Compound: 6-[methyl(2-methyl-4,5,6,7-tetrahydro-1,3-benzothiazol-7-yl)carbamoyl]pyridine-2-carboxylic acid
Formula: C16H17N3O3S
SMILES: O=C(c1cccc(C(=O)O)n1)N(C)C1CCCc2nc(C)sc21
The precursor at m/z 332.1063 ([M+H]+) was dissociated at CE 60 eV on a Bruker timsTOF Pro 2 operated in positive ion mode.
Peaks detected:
ProductMz  Relative
111.027  100
152.054  64
77.039  50
78.034  23
94.066  23
201.049  16
213.049  12
150.038  11
109.011  10
118.066  9
169.077  5
119.061  4
